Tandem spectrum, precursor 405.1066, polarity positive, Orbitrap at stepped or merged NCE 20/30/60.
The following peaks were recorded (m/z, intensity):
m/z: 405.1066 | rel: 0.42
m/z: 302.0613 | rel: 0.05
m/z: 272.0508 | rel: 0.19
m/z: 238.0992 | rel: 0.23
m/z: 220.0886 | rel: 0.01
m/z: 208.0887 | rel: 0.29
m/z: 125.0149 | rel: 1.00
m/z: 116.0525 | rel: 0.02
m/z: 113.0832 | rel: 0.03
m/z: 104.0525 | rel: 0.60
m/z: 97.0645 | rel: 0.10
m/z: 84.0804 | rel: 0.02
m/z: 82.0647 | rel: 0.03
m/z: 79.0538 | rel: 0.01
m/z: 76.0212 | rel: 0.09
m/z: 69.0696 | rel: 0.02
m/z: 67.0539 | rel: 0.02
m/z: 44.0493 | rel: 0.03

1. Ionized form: [M+H]+
2. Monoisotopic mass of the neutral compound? 404.0995
3. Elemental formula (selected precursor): C17H26ClN2O3S2+
4. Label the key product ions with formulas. 272.0508 C12H15ClNO2S+, 125.0149 C7H6Cl+, 104.0525 C4H10NS+, 97.0645 C6H9O+, 76.0212 C2H6NS+
5. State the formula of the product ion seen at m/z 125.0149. C7H6Cl+
6. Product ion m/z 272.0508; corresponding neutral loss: C5H11NOS
7. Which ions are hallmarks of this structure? 125.0149 = chlorobenzyl
8. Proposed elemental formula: C17H25ClN2O3S2
9. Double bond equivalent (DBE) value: 6
10. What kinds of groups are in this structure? tertiary amine, sulfonamide, thioether, benzene ring, aryl chloride
11. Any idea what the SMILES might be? O=S(=O)(Cc1ccccc1Cl)NCC1(N2CCSCC2)CCOCC1
